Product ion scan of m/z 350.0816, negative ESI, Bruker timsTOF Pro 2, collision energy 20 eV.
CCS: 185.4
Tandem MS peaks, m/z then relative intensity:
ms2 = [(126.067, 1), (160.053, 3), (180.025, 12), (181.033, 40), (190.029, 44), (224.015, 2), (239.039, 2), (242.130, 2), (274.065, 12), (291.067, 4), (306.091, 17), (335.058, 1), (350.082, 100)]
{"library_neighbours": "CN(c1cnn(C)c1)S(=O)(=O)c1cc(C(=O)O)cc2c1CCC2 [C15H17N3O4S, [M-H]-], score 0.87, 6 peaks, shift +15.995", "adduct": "[M-H]-", "candidate_formulas": "C15H17N3O5S (0.0 ppm), C19H9N7O (+5.7 ppm), C17H15F2NO5 (-8.4 ppm); 101 CHNOPSFCl formulas within 10 ppm", "formula": "C15H17N3O5S", "neutral_losses": "CO2 (carbon dioxide) to 306.091", "name": "7-[(3-methoxy-1-methyl-1H-pyrazol-4-yl)sulfamoyl]-2,3-dihydro-1H-indene-5-carboxylic acid", "smiles": "S(=O)(=O)(Nc1cn(C)nc1OC)c1cc(C(=O)O)cc2c1CCC2"}
